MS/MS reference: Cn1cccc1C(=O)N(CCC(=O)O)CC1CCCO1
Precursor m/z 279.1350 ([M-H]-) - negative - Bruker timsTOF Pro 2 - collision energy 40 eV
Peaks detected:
80.050(999) (C5H6N-), 207.113(750) (C11H15N2O2-), 123.056(596) (C6H7N2O-), 177.105(28) (C10H13N2O-)
